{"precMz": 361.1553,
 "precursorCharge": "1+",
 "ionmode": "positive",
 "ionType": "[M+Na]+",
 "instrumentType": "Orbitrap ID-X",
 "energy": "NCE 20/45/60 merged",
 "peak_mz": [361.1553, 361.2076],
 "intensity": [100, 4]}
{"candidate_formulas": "C17H26N2O3S (-1.0 ppm), C14H24F2N2O5 (+2.2 ppm), C25H22O (-2.9 ppm), C10H26N8OS2 (-3.0 ppm), C14H27FN2O4S (-4.4 ppm); 21 CHNOPSFCl formulas within 5 ppm", "formula": "C17H26N2O3S", "rdbe": "6"}
